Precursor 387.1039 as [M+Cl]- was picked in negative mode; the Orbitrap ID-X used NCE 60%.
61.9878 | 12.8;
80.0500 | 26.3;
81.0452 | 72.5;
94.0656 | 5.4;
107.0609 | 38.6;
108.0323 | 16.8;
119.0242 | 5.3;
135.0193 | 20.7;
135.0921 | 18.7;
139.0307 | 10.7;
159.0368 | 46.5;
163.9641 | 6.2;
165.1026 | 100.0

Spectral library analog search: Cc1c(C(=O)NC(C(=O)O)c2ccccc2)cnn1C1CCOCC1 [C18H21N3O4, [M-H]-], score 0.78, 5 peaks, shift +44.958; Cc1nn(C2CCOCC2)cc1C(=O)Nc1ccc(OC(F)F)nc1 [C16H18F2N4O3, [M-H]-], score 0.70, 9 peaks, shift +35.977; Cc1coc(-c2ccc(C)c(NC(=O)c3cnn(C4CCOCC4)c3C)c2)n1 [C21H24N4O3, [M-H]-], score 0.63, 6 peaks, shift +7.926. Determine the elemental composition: C16H18F2N4O3. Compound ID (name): N-[6-(difluoromethoxy)pyridin-3-yl]-5-methyl-1-(oxan-4-yl)-1H-pyrazole-4-carboxamide. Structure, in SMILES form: Cc1c(C(=O)Nc2ccc(OC(F)F)nc2)cnn1C1CCOCC1.
